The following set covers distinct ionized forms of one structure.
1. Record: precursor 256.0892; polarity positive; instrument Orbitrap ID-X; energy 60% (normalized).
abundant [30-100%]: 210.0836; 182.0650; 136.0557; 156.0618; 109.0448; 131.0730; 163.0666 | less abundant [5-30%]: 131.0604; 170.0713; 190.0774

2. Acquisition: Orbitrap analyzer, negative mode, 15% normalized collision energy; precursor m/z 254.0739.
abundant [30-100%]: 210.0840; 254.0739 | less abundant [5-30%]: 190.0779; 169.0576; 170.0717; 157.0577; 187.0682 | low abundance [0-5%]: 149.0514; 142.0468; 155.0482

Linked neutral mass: 255.0819 from 256.0892 as [M+H]+, 255.0812 from 254.0739 as [M-H]-
formula: C11H11F2N3O2
fragments: from the [M+H]+ precursor, 210.0836 C10H10F2N3+, 190.0774 C10H9FN3+, 170.0713 C10H8N3+, 163.0666 C9H8FN2+, 131.0604 C8H7N2+
smiles: OC(=O)Cn1nc(C)c2c(C(F)F)cc(C)nc21
